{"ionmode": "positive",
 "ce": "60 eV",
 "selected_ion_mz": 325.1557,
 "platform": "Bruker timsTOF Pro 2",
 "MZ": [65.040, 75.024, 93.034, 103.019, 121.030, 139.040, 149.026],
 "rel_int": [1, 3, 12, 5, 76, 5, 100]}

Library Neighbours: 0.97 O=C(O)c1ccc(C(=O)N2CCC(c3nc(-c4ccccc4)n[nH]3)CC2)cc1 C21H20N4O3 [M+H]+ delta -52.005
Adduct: [M+H]+
Formula: C19H20N2O3
Smiles: O=C(O)c1ccc(C(=O)N2CCCC(Nc3ccccc3)C2)cc1
